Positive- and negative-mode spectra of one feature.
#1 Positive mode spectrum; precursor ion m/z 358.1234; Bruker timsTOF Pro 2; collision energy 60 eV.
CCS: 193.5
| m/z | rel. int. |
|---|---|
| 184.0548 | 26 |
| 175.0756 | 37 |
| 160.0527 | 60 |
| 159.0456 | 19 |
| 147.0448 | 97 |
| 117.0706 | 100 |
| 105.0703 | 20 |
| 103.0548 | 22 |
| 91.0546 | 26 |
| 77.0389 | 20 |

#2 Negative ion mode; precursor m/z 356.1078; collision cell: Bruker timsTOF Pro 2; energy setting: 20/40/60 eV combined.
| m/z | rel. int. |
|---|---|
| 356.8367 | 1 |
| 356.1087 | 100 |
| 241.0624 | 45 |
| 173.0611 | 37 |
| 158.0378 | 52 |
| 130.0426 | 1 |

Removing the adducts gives 357.1161 from 358.1234 as [M+H]+; 357.1151 from 356.1078 as [M-H]-.
Predicted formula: C18H19N3O3S
MS2 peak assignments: from the [M-H]- precursor, 173.0611 C11H9O2-
Compound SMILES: CCc1ccc2oc(C(=O)Nc3nnc(CC(C)C)s3)cc(=O)c2c1
Name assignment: 6-ethyl-N-[5-(2-methylpropyl)-1,3,4-thiadiazol-2-yl]-4-oxo-4H-chromene-2-carboxamide
